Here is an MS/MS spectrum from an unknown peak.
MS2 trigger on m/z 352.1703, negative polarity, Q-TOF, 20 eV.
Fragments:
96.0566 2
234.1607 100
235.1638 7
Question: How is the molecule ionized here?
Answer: [M-H]-
Question: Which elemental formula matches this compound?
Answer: C17H27N3O3S
Question: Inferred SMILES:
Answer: Cc1cc(NC(=O)CCC2CCCCC2)n(C2CCS(=O)(=O)C2)n1
